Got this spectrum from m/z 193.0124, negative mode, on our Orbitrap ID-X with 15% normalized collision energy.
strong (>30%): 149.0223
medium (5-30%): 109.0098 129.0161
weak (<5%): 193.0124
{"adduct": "[M-H]-", "formula": "C7H5F3O3", "smiles": "Cc1cc(C(=O)O)c(C(F)(F)F)o1"}
